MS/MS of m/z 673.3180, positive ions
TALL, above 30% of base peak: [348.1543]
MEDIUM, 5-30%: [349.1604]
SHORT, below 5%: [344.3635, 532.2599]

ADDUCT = [2M+Na]+
FORMULA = C16H19N7O
PRECURSOR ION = C32H38N14NaO2+
FRAGMENTS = 348.1543 C16H19N7NaO+
INSTRUMENT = Bruker timsTOF Pro 2
COLLISION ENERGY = 60 eV
CCS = 261.8
